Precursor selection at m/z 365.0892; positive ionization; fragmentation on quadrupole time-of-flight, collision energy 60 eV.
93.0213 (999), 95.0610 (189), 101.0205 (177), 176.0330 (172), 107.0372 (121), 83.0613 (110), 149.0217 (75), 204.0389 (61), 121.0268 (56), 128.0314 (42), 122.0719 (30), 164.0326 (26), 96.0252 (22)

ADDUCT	[M+H]+
NEUTRAL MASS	364.0817
FORMULA	C13H15F3N4O3S
SMILES	c1nn(CCNS(=O)(=O)c2ccc(OCC(F)(F)F)nc2)cc1C
